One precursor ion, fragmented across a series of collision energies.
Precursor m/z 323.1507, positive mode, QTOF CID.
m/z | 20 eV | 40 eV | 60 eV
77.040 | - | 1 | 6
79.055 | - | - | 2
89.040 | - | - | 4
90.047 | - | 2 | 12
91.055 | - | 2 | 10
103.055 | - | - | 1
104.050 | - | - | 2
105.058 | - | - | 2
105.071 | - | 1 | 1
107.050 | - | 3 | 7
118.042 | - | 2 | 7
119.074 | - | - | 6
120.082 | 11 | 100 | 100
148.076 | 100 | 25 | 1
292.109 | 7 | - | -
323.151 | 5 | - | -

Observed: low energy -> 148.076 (C9H10NO+) base peak; high energy -> 120.082 (C8H10N+) base peak.
adduct: [M+H]+
fragments: 148.076 C9H10NO+, 120.082 C8H10N+, 90.047 C7H6+
formula: C18H18N4O2
name: N-methyl-4-{[methyl(3-phenyl-1,2,4-oxadiazol-5-yl)amino]methyl}benzamide
smiles: CNC(=O)c1ccc(CN(C)c2nc(-c3ccccc3)no2)cc1
